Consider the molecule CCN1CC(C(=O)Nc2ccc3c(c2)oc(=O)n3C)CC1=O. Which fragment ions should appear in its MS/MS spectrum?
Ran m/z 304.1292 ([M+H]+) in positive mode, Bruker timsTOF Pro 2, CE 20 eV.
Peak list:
large, 30-100%: 304.1298, 165.0665, 140.0715, 247.0715, 112.0760 | small, 0-5%: 84.0450, 112.0415
CCS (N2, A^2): 179.4
